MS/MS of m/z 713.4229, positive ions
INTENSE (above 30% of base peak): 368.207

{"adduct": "[2M+Na]+", "neutral_mass": "345.2165", "formula": "C18H27N5O2", "instrument": "Bruker timsTOF Pro 2", "collision_energy": "60 eV", "ccs": "286.1"}
